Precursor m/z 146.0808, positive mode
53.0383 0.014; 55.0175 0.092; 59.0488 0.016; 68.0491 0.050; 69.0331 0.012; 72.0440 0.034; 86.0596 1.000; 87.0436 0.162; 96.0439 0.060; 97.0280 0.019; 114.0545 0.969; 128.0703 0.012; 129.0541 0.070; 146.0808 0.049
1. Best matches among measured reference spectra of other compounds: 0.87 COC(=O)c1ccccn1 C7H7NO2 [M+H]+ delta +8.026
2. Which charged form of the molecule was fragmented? [M+H]+
3. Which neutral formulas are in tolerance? C6H11NO3 (-2.5 ppm)
4. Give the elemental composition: C6H11NO3
5. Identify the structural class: Organic acids and derivatives > Carboxylic acids and derivatives > Amino acids, peptides, and analogues
6. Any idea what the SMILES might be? NCC(=O)CCC(=O)OC
7. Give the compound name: Methyl aminolevulinate
8. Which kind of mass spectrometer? Orbitrap ID-X
9. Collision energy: NCE 20
